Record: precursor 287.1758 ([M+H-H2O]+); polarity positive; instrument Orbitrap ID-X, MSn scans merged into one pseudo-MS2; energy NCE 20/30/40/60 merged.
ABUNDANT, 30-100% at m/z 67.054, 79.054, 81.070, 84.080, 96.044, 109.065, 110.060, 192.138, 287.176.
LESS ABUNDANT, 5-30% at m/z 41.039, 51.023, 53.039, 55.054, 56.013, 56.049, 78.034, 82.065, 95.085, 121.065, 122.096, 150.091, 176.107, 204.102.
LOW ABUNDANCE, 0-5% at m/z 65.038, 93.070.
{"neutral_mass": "304.1787", "candidate_formulas": "C10H24N8OS (-1.0 ppm), C17H24N2O3 (+1.3 ppm), C14H25FN2O4 (-2.5 ppm); 8 CHNOPSFCl formulas within 5 ppm", "formula": "C17H24N2O3", "groups": "amide, alcohol, pyridine, piperidine", "name": "3-cyclopropyl-3-hydroxy-1-[4-(pyridin-2-yloxy)piperidin-1-yl]butan-1-one", "smiles": "CC(O)(CC(=O)N1CCC(Oc2ccccn2)CC1)C1CC1"}
